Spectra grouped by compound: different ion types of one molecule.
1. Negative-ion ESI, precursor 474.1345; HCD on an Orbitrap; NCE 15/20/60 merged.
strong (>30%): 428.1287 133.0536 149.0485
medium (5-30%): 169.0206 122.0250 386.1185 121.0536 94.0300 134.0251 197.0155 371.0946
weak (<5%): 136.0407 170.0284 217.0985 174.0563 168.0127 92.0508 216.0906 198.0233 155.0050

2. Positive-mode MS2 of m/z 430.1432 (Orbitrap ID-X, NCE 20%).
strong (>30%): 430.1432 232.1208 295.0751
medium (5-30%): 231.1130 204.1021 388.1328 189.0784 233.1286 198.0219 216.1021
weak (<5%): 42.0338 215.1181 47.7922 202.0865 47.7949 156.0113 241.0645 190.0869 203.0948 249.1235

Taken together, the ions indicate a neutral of 429.1363 from 474.1345 as [M+HCOO]-; 429.1359 from 430.1432 as [M+H]+.
1. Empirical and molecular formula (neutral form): C21H23N3O5S
2. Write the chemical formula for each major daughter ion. from the [M+HCOO]- precursor, 428.1287 C21H22N3O5S-, 386.1185 C19H20N3O4S-, 169.0206 C7H7NO2S-, 149.0485 C8H7NO2-, 133.0536 C8H7NO-
3. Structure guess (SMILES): COc1ccc2c(c1)C1(CCN(S(=O)(=O)c3ccc(NC(C)=O)cc3)C1)C(=O)N2C
4. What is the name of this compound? N-[4-({5-METHOXY-1-METHYL-2-OXO-1,2-DIHYDROSPIRO[INDOLE-3,3'-PYRROLIDIN]-1'-YL}SULFONYL)PHENYL]ACETAMIDE
